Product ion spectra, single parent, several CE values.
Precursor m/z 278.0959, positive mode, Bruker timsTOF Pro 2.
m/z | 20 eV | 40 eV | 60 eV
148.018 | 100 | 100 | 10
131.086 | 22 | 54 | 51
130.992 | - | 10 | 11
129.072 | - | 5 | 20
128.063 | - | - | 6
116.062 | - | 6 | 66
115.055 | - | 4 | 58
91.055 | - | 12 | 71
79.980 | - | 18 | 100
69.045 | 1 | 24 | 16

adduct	[M+H]+
fragments	131.086 C10H11+, 130.992 C3H3N2O2S+, 116.062 C9H8+, 115.055 C9H7+, 91.055 C7H7+, 79.980 H2NO2S+, 69.045 C3H5N2+
formula	C13H15N3O2S
smiles	c1cc(C)cc2c1C(NS(=O)(=O)c1cn[nH]c1)CC2
